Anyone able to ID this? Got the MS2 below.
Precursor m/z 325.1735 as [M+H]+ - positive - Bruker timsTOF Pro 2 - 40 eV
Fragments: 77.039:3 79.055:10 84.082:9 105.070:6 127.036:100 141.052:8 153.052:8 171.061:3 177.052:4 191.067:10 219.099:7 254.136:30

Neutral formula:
C17H22F2N2O2
Predicted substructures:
alcohol; urea; benzene ring; piperidine; pyrrolidine; aryl fluoride
Proposed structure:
CCNC(=O)N1C2CCC1CC(O)(Cc1ccc(F)cc1F)C2
Which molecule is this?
3-[(2,4-difluorophenyl)methyl]-N-ethyl-3-hydroxy-8-azabicyclo[3.2.1]octane-8-carboxamide
